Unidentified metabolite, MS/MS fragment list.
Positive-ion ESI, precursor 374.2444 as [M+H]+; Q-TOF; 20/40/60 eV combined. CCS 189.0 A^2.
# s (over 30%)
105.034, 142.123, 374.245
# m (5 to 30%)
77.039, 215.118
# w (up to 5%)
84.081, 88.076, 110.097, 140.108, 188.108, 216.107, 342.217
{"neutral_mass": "373.2365", "precursor_ion": "C21H32N3O3+", "fragments": "215.118 C13H15N2O+, 188.108 C12H14NO+, 142.123 C8H16NO+, 105.034 C7H5O+, 77.039 C6H5+", "diagnostic_ions": "105.034 = benzoyl; 84.081 = tetrahydropyridinium (piperidine type); 77.039 = phenyl", "formula": "C21H31N3O3", "rdbe": "8", "groups": "amide, methoxy, tertiary amine, benzene ring, piperidine", "smiles": "COCCN1CCC(NC(=O)C2CCCN(C(=O)c3ccccc3)C2)CC1"}
